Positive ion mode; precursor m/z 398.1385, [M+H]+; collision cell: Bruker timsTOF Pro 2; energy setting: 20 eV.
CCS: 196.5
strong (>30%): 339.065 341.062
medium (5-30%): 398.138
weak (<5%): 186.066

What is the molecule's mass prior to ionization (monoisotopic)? 397.1306. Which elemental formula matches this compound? C20H20ClN5O2. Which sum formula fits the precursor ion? C20H21ClN5O2+. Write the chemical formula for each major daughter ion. 339.065 C17H12ClN4O2+. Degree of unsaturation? 13. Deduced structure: CCCNC(=O)c1ccc(NC(=O)c2cncc(-c3cnn(C)c3)c2)cc1Cl. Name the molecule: N-[3-chloro-4-(propylcarbamoyl)phenyl]-5-(1-methyl-1H-pyrazol-4-yl)pyridine-3-carboxamide.
